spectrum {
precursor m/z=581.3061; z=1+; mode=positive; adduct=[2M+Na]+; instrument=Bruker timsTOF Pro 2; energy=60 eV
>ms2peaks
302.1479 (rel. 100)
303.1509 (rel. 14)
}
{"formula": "C14H21N3O3"}
